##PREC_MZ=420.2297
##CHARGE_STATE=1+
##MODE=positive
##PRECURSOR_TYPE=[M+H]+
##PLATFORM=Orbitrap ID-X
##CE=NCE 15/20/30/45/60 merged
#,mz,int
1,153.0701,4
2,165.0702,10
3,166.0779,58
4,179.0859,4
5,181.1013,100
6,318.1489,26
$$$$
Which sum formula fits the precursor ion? C25H30N3O3+. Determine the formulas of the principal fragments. 318.1489 C21H20NO2+; 181.1013 C14H13+; 179.0859 C14H11+; 166.0779 C13H10+; 165.0702 C13H9+. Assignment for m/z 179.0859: C14H11+. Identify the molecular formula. C25H29N3O3. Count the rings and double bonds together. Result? 13. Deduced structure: COc1nc(OCc2cccc(-c3ccccc3)c2C)ccc1CNCCNC(C)=O.
